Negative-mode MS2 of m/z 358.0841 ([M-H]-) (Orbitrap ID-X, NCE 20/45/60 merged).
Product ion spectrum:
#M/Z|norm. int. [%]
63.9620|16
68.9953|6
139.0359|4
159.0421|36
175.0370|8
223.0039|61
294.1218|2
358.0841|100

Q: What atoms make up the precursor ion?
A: C15H15F3N3O2S-
Q: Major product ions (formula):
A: 159.0421 C8H6F3-, 68.9953 CF3-, 63.9620 O2S-
Q: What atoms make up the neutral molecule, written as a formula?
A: C15H16F3N3O2S
Q: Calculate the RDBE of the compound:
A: 8
Q: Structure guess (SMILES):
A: O=S(=O)(Nc1cnn2c1CCCC2)c1ccc(CC(F)(F)F)cc1
